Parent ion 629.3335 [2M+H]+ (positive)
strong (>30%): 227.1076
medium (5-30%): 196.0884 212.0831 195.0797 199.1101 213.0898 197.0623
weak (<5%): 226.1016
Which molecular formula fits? C18H22N2O3. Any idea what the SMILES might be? CNCC(=O)NC(c1cccc(OC)c1)c1cccc(OC)c1. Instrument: Bruker timsTOF Pro 2. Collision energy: 60 eV. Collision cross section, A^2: 256.7.
